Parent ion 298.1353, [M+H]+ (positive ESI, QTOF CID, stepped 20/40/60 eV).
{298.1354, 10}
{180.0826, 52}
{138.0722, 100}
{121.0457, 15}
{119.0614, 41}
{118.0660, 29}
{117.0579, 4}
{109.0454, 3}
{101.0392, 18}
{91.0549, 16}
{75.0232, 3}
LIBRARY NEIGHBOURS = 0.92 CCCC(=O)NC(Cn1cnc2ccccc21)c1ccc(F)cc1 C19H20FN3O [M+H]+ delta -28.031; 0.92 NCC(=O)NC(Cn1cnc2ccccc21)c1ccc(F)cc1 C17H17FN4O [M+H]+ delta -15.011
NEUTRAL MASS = 297.1277
FORMULA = C17H16FN3O
PRECURSOR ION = C17H17FN3O+
FRAGMENTS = 180.0826 C10H11FNO+, 138.0722 C8H9FN+, 121.0457 C8H6F+, 109.0454 C7H6F+
SMILES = n1cn(CC(NC(C)=O)c2ccc(F)cc2)c2ccccc12
